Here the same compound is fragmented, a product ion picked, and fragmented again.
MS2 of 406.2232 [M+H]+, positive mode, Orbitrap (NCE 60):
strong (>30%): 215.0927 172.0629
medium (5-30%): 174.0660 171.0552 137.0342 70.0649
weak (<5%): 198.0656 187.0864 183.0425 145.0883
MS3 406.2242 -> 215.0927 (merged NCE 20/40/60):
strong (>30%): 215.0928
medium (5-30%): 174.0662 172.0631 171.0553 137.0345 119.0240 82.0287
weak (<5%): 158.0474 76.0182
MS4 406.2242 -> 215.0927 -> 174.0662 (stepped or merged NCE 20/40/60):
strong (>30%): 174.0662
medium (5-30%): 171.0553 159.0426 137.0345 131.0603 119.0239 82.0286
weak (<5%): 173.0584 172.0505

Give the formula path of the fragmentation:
C23H28N5O2+ -(C12H17NO)-> C11H11N4O+ -(C2H3N)-> C9H8N3O+
Determine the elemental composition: C23H27N5O2
Canonical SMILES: COc1cccc(CC2CCCN2C(=O)Nc2ccc(-n3nc(C)cc3C)nc2)c1
